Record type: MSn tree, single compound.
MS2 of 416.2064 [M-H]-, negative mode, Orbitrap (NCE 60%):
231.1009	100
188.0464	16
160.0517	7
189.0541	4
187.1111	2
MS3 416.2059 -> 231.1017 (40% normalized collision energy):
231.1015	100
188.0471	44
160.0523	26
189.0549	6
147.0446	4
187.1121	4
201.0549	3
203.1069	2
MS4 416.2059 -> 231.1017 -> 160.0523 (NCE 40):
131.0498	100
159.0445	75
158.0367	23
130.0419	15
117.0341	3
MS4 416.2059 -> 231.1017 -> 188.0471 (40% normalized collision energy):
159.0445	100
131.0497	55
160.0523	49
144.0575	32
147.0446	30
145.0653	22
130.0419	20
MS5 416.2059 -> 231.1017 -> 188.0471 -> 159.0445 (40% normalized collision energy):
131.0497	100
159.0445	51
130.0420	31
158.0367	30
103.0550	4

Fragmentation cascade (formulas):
C23H30NO6- -(C9H15NO3)-> C14H15O3- -(C4H7O)-> C10H8O2-
C23H30NO6- -(C9H15NO3)-> C14H15O3- -(C3H7)-> C11H8O3- -(CHO)-> C10H7O2-
1. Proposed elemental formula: C23H31NO6
2. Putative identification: EiM07-16987
3. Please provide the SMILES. CCCCc1cc(=O)oc2c(C)c(OC(C)C(=O)NC(CC(C)C)C(=O)O)ccc12
